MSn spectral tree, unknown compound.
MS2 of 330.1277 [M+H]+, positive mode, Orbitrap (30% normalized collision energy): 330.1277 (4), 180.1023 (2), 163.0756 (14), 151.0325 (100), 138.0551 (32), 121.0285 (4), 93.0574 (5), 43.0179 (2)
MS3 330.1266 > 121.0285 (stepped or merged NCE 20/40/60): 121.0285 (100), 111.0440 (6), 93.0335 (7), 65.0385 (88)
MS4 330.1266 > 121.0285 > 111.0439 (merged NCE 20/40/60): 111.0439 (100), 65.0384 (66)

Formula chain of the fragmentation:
C17H20N3O2S+ -(C10H15N3S)-> C7H5O2+
Predicted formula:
C17H19N3O2S
Canonical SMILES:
N(C(=O)c1ccccc1OC(C)C)C(=S)NCc1cccnc1
